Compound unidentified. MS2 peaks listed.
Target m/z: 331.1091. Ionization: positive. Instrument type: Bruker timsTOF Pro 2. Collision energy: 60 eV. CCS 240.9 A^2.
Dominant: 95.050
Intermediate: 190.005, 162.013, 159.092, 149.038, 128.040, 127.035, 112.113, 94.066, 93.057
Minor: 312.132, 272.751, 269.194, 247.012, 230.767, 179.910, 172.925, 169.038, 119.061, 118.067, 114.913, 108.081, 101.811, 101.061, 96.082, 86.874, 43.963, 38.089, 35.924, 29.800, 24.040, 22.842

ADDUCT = [M+Na]+
FORMULA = C15H20N2O3S
SMILES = Cc1ccc(CN(C)C(=O)C2CSC3(C)CCC(=O)N23)o1
